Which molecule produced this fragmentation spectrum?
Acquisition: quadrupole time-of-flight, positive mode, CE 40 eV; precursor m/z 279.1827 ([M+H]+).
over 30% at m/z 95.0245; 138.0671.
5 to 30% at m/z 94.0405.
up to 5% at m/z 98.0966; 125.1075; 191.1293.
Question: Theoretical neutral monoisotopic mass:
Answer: 278.1743
Question: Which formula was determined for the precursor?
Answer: C14H23N4O2+
Question: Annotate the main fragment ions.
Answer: 138.0671 C6H8N3O+, 95.0245 C4H3N2O+, 94.0405 C4H4N3+
Question: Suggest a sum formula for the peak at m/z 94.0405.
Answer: C4H4N3+
Question: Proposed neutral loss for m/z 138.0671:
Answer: C8H15NO
Question: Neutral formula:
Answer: C14H22N4O2
Question: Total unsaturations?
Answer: 6
Question: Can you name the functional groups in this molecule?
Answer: amide, lactam, piperazine, pyrazole
Question: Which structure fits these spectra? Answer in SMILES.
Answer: c1(C(=O)N2CCNC(=O)C2CCC)ccnn1C(C)C
Question: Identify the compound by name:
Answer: 4-[1-(propan-2-yl)-1H-pyrazole-5-carbonyl]-3-propylpiperazin-2-one
